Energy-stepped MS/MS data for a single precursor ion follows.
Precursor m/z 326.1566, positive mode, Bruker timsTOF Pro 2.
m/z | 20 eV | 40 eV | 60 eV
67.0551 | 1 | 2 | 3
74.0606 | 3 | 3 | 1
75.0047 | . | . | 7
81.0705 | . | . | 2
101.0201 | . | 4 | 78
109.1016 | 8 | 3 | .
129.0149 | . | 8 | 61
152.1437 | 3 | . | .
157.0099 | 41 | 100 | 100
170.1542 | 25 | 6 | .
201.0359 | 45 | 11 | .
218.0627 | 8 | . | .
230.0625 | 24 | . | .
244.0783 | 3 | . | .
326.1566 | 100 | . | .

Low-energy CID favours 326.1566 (C17H22F2NO3+), whereas high-energy CID favours 157.0099 (C7H3F2O2+).
Adduct: [M+H]+
Formula: C17H21F2NO3
Smiles: O=C(c1cc(F)c(O)c(F)c1)N1CCOC(C2CCCCC2)C1
Name: 4-(2-cyclohexylmorpholine-4-carbonyl)-2,6-difluorophenol
